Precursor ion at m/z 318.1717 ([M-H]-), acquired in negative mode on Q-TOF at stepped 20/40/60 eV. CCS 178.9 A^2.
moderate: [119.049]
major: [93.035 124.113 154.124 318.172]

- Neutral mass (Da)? 319.1784
- MolecularFormula: C18H25NO4
- Fragment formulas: 154.124 C9H16NO-, 124.113 C8H14N-, 119.049 C8H7O-, 93.035 C6H5O-
- What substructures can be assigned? carboxylic acid; tertiary amine; benzene ring; piperidine
- SMILES: C(CN1CCCC2(CCOCC2)C1)Oc1ccccc1C(=O)O
- Which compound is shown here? 2-(2-{9-oxa-2-azaspiro[5.5]undecan-2-yl}ethoxy)benzoic acid
